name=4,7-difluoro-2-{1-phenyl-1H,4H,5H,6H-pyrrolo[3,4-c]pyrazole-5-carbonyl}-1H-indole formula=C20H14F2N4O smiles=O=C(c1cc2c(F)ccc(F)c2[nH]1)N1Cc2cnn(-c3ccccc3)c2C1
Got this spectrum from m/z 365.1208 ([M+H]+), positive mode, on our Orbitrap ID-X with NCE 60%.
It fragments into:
| m/z | rel. int. |
|---|---|
| 204.0590 | 66 |
| 180.0255 | 52 |
| 170.0412 | 44 |
| 169.0761 | 66 |
| 159.0917 | 37 |
| 157.0758 | 90 |
| 145.0393 | 999 |
| 130.0648 | 93 |
| 117.0442 | 70 |
